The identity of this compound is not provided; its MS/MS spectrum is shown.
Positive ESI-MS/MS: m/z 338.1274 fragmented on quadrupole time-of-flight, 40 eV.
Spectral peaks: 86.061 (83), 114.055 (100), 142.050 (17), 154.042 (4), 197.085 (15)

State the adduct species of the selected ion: [M+H]+. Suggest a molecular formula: C16H20ClN3O3. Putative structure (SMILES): O=C(CN1CCOCC1=O)N1CCN(c2cccc(Cl)c2)CC1.
